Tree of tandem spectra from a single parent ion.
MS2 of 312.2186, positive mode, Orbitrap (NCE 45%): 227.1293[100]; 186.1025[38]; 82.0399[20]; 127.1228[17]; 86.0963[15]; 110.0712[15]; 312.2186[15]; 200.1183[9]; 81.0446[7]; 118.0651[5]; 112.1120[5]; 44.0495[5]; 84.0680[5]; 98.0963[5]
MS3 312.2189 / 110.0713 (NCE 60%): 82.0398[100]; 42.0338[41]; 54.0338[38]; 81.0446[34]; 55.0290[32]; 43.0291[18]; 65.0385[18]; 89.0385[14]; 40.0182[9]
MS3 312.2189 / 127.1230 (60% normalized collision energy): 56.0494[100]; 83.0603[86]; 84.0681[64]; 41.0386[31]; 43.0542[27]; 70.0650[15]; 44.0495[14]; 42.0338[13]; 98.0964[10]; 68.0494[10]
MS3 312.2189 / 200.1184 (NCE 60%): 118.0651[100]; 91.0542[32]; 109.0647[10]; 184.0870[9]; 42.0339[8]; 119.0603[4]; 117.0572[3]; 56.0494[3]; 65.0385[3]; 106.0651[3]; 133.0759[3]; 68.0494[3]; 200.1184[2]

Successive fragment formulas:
C18H26N5+, minus C11H11N3 gives C7H15N2+
Adduct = [M+H]+
Formula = C18H25N5
Smiles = C1CN(CCC)CCN1c1nc(-c2cccc(C)c2)nnc1C
